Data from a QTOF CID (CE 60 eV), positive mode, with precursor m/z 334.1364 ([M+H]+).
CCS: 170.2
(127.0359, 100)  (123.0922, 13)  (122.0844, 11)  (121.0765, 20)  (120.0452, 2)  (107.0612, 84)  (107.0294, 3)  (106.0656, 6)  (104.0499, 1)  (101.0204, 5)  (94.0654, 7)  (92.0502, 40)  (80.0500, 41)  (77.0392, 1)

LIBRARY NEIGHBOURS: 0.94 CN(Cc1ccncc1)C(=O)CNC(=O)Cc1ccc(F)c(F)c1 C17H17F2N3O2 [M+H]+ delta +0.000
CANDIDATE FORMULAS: C17H17F2N3O2 (+0.7 ppm), C12H20F5N3S (-2.1 ppm), C10H23NO11 (+6.0 ppm), C23H15N3 (+7.6 ppm); 53 CHNOPSFCl formulas within 10 ppm
FORMULA: C17H17F2N3O2
PRECURSOR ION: C17H18F2N3O2+
SMILES: CN(Cc1ccncc1)C(=O)CNC(=O)Cc1c(F)cccc1F
NAME: 2-(2,6-difluorophenyl)-N-({methyl[(pyridin-4-yl)methyl]carbamoyl}methyl)acetamide
